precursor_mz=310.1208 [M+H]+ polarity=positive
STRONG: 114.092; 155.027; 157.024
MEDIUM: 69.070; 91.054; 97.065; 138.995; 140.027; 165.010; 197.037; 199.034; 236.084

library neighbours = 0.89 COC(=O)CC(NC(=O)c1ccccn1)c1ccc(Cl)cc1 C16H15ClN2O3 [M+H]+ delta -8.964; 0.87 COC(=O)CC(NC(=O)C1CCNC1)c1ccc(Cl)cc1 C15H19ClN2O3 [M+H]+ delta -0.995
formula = C16H20ClNO3
fragments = 197.037 C10H10ClO2+; 165.010 C9H6ClO+; 155.027 C8H8ClO+; 140.027 C7H7ClN+; 114.092 C6H12NO+; 97.065 C6H9O+; 91.054 C7H7+; 69.070 C5H9+
smiles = COC(=O)CC(NC(=O)C1CCCC1)c1ccc(Cl)cc1
instrument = Bruker timsTOF Pro 2
collision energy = 20/40/60 eV combined
ccs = 174.3
